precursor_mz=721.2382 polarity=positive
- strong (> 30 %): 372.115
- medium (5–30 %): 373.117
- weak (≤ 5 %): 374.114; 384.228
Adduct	[2M+Na]+
Neutral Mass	349.1249
Formula	C20H19N3OS
Instrument	Bruker timsTOF Pro 2
Collision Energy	60 eV
Ccs	262.1
